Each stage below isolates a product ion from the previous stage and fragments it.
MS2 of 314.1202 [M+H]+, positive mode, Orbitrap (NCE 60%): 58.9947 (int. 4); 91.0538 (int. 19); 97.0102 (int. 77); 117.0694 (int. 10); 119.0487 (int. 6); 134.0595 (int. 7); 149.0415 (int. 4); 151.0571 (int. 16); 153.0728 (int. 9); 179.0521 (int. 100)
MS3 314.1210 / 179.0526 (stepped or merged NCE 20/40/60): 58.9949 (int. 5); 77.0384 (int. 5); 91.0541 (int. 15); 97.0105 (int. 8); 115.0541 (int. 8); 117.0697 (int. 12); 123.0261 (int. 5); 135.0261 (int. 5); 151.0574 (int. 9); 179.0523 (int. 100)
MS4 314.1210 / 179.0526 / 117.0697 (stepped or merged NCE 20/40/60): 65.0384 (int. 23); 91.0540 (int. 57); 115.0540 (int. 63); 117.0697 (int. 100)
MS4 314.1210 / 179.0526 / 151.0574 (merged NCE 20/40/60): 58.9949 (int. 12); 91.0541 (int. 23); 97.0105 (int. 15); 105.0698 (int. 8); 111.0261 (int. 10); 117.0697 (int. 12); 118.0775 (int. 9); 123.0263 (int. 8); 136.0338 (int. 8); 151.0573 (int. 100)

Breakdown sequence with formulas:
C18H20NO2S+, minus C8H9NO gives C10H11OS+, minus CH2OS gives C9H9+
C18H20NO2S+, minus C8H9NO gives C10H11OS+, minus CO gives C9H11S+
Neutral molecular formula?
C18H19NO2S
SMILES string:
CC(=O)c1cccc(NC(=O)c2csc3c2CCC(C)C3)c1
